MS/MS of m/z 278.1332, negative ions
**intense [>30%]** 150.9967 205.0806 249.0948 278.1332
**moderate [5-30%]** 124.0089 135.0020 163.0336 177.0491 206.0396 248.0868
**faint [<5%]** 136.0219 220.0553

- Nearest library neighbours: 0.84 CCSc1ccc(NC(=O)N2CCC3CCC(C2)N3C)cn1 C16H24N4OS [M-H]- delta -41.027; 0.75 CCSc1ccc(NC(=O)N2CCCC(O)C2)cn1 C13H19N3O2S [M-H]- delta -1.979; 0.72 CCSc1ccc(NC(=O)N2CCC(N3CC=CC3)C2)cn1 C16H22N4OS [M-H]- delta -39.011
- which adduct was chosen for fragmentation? [M-H]-
- If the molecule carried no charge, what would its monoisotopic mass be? 279.1405
- What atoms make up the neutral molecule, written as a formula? C14H21N3OS
- Calculated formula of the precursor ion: C14H20N3OS-
- Any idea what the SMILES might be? CCSc1ccc(NC(=O)N2CCCCCC2)cn1
- Instrument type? Bruker timsTOF Pro 2
- Energy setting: stepped 20/40/60 eV
- CCS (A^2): 173.0
